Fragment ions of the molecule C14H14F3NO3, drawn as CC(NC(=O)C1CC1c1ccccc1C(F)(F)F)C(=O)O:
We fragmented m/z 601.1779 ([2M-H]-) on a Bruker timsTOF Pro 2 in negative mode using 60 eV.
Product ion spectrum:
mz,intensity,formula
68.996,5,CF3-
88.039,4,C3H6NO2-
128.035,4,C5H6NO3-
145.046,11,C10H6F-
168.081,4,C12H10N-
185.061,4,
188.053,8,
256.096,8,C13H13F3NO-
300.086,100,C14H13F3NO3-
CCS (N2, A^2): 236.2
